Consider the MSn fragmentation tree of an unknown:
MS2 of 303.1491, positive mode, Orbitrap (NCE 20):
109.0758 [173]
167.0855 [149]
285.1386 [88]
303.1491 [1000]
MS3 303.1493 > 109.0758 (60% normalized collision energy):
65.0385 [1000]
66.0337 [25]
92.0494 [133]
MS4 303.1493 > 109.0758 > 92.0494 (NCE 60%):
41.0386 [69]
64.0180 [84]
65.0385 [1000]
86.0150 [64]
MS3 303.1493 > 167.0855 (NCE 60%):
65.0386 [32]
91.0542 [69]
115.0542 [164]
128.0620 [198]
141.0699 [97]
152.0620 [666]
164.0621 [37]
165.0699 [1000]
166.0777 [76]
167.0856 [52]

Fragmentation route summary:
C20H19N2O+ -(C14H10O)-> C6H9N2+ -(H3N)-> C6H6N+
C20H19N2O+ -(C7H8N2O)-> C13H11+
{"adduct": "[M+H]+", "formula": "C20H18N2O", "smiles": "Cc1ccc(NC(=O)Cc2ccc(-c3ccccc3)cc2)nc1"}
